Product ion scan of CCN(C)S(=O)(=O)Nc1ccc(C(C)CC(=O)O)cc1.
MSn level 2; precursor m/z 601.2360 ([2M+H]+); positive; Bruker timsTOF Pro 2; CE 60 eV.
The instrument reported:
120.081(17%)|132.081(100%)|134.096(11%)|136.076(62%)|
160.076(17%)|177.139(18%)|178.087(12%)|241.101(20%)
